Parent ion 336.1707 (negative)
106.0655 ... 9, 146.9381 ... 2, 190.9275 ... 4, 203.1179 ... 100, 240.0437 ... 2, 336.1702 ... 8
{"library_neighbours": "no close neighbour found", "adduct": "[M-H]-", "neutral_mass": "337.1790", "candidate_formulas": "C12H27N5O4S (-1.2 ppm), C13H20FN9O (+1.5 ppm), C20H23N3O2 (-3.1 ppm); 15 CHNOPSFCl formulas within 5 ppm", "formula": "C20H23N3O2", "fragments": "203.1179 C12H15N2O-; 106.0655 C7H8N-", "smiles": "CCC(=O)N1CCCc2ccc(NC(=O)Nc3cccc(C)c3)cc21", "instrument": "Orbitrap ID-X", "collision_energy": "NCE 15"}
